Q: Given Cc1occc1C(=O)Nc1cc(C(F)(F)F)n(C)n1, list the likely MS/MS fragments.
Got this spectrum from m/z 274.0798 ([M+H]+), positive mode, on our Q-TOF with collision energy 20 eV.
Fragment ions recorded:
TALL, over 30%	83.050 [C5H7O+]	192.039 [C6H5F3N3O+]	274.081 [C11H11F3N3O2+]
MEDIUM, 5 to 30%	256.071 [C11H9F3N3O+]
SHORT, up to 5%	109.029 [C6H5O2+]	172.033
CCS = 153.6
